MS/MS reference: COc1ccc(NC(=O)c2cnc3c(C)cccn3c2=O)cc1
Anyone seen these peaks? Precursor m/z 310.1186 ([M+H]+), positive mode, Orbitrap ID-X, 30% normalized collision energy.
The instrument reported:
tall (>30%) at m/z 187.0502 [C10H7N2O2+] 205.0608.
medium (5-30%) at m/z 110.0600 [C6H8NO+] 137.0708 192.0654 310.1187 [C17H16N3O3+].
short (<5%) at m/z 119.0603 [C7H7N2+] 241.0973 292.1083 [C17H14N3O2+].
